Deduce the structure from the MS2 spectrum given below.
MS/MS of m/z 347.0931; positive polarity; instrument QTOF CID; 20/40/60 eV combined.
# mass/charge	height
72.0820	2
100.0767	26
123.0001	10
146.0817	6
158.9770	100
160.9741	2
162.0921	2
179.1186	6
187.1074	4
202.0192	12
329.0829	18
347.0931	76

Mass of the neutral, [M+H]+ basis: 347.0931 - 1.0073 = 346.0858 Da
formula_candidates=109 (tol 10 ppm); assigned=C15H20Cl2N2O3; error=+2.1 ppm; rdbe=6
Interpreting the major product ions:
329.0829 C15H19Cl2N2O2+, loss of water (H2O)
202.0192 C9H10Cl2N+, loss of C6H11NO3
187.1074 C8H15N2O3+, loss of C7H6Cl2
158.9770 C7H5Cl2+, loss of C8H16N2O3
146.0817 C6H12NO3+, loss of C9H9Cl2N
123.0001 C7H4Cl+, loss of C8H17ClN2O3
100.0767 C5H10NO+, loss of C10H11Cl2NO2; methylene-morpholinium
The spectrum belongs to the C15H20Cl2N2O3 compound CN1CCOC(C(=O)N(CCO)Cc2ccc(Cl)c(Cl)c2)C1.
